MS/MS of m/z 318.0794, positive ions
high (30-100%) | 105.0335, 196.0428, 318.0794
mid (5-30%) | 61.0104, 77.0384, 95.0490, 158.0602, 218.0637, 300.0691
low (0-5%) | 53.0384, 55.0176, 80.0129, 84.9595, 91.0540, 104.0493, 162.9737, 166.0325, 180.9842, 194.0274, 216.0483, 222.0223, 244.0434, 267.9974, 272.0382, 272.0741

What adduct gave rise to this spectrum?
[M+H]+
Formulas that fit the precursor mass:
C16H15NO4S (-0.2 ppm), C14H17F2NOS2 (+0.5 ppm), C9H10ClF2N9 (+1.7 ppm), C11H16ClN5O2S (+2.5 ppm), C16H13ClFN3O (-3.1 ppm); 31 CHNOPSFCl formulas within 5 ppm
Which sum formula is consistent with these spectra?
C16H15NO4S
Resolved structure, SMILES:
O=C(O)CC1CC(C(=O)c2ccccc2)=C2SCCN2C1=O
What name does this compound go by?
(8-benzoyl-5-oxo-2,3,6,7-tetrahydro-5H-[1,3]thiazolo[3,2-a]pyridin-6-yl)acetic acid
Instrument:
Orbitrap ID-X
Energy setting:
stepped or merged NCE 20/30/60
